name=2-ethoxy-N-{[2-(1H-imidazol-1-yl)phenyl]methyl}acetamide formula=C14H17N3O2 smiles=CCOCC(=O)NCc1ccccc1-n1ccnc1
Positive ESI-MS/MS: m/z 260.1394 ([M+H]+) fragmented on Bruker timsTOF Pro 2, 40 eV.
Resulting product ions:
strong (>30%): 130.0657 156.0688 157.0764
medium (5-30%): 103.0548 116.0497 169.0761 184.0873
weak (<5%): 77.0386 145.0765 155.0609 213.0908
